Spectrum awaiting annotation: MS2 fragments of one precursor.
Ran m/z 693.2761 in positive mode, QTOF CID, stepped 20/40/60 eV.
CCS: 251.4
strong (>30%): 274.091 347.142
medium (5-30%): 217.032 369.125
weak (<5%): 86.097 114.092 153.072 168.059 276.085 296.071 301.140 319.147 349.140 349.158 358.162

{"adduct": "[2M+H]+", "formula": "C18H22N2O3S", "groups": "amide; sulfonamide; benzene ring", "smiles": "N(C(C)(C)C(=O)N(C)C)S(=O)(=O)c1ccccc1-c1ccccc1"}
